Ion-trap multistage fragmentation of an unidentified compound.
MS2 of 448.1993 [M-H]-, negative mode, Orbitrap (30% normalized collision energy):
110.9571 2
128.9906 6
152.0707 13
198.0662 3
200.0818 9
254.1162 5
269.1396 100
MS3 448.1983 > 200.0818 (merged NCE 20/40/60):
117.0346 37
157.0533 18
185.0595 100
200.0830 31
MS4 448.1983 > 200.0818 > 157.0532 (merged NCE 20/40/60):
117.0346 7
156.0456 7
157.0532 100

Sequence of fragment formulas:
C24H26N5O4- -(C13H16N2O3)-> C11H10N3O- -(CH3N2)-> C10H7NO-
Formula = C24H27N5O4
Smiles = COc1ccc(-c2ccc(N3CCN(C(=O)Nc4cc(OC)cc(OC)c4)CC3)nn2)cc1
